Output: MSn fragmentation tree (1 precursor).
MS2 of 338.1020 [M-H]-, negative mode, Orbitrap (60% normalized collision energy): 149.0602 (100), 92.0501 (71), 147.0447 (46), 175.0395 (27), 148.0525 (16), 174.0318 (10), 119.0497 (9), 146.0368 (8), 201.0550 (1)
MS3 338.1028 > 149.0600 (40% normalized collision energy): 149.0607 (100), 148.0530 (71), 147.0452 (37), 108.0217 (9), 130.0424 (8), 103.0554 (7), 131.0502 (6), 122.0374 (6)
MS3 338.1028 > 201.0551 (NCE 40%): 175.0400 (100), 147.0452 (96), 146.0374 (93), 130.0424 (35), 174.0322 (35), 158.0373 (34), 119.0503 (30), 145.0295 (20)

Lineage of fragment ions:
C19H16NO5- -(C10H7NO3)-> C9H9O2-
C19H16NO5- -(C7H7NO2)-> C12H9O3-
Suggest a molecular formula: C19H17NO5. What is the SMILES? O=C(O)c1ccc(NC(=O)C2CC2c2ccc3c(c2)OCCO3)cc1.
